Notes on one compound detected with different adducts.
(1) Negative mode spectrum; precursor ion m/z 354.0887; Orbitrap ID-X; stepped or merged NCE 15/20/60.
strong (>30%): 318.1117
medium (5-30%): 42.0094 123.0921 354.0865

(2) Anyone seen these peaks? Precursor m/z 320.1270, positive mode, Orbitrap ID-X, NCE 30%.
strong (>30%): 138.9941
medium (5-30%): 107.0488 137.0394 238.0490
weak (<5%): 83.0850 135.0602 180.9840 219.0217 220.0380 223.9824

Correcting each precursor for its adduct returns 319.1193 from 354.0887 as [M+Cl]-, 319.1197 from 320.1270 as [M+H]+.
formula	C15H18ClN5O
fragments	from the [M+Cl]- precursor, 318.1117 C15H17ClN5O-
smiles	O=C(NCc1nnnn1C1CCCCC1)c1ccccc1Cl
